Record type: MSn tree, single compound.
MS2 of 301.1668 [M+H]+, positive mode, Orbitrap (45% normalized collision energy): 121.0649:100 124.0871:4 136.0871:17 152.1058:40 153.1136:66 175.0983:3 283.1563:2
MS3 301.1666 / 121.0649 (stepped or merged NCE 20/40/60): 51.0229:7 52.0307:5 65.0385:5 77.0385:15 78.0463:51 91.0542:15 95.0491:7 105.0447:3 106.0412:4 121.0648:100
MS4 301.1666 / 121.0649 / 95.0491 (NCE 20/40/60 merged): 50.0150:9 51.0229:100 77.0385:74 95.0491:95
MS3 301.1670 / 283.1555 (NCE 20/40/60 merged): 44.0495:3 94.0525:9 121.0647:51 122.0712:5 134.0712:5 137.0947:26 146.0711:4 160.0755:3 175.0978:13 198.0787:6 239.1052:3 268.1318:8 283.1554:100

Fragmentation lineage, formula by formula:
C16H21N4O2+, minus C8H12N4O gives C8H9O+, minus C2H2 gives C6H7O+
C16H21N4O2+, minus H2O gives C16H19N4O+
formula: C16H20N4O2
smiles: c1cc(CC(=O)NCc2ccnc(N(C)C)n2)ccc1OC
